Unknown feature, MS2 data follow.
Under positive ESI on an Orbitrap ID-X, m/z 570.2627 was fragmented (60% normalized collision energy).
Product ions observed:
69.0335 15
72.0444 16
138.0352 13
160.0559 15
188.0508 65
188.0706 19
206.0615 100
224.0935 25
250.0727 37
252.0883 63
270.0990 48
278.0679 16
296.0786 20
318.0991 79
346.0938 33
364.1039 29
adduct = [M+H]+
formula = C31H32FN7O3
smiles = CN(C)C(=O)c1cc2cnc(Nc3ccc(NC(=O)C4(C(=O)Nc5ccc(F)cc5)CC4)cc3)nc2n1C1CCCC1
name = CDK9-IN-8
